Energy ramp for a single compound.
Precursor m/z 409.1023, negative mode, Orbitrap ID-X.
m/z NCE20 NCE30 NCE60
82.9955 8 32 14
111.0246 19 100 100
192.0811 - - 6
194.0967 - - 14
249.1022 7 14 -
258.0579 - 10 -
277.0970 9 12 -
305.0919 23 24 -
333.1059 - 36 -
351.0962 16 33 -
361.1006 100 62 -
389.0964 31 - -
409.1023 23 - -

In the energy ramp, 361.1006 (C21H17N2O2S-) starts as the base peak and 111.0246 (C9H3-) ends as it.
adduct: [M-H]-
fragments: 389.0964 C22H17N2O3S-, 361.1006 C21H17N2O2S-, 351.0962 C20H16FN2OS-, 333.1059 C20H17N2OS-, 305.0919 C18H13N2O3-, 277.0970 C17H13N2O2-, 249.1022 C16H13N2O-, 194.0967 C14H12N-
formula: C22H19FN2O3S
smiles: c12ccc(NC(=O)COc3ccccc3F)cc1CN(C(=O)c1cccs1)CC2
